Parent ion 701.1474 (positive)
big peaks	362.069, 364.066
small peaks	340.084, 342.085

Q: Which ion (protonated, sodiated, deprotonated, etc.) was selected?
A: [2M+Na]+
Q: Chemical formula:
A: C15H15ClFN3O3
Q: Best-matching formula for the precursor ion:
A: C30H30Cl2F2N6NaO6+
Q: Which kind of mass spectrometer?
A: Bruker timsTOF Pro 2
Q: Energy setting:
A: 20 eV
Q: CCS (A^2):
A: 247.0
